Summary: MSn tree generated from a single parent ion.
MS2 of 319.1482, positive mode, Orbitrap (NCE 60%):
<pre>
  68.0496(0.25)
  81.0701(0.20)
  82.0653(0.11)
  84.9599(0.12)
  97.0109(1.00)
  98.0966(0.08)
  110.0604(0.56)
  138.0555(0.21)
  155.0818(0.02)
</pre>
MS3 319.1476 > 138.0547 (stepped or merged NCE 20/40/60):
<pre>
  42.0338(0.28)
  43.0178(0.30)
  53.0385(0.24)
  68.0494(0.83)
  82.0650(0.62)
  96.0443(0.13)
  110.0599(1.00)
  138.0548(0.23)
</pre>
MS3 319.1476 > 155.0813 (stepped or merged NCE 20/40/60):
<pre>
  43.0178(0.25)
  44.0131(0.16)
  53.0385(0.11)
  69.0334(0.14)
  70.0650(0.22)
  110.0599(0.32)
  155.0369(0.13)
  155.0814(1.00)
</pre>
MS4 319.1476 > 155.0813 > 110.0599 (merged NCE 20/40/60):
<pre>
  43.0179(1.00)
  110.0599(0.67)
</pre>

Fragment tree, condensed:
C17H23N2O2S+ -(C10H15NS)-> C7H8NO2+
C17H23N2O2S+ -(C10H12S)-> C7H11N2O2+ -(CH3NO)-> C6H8NO+
Question: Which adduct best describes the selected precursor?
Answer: [M+H]+
Question: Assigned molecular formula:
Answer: C17H22N2O2S
Question: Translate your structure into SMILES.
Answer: Cc1noc(C)c1CC(=O)NCC1(c2cccs2)CCCC1
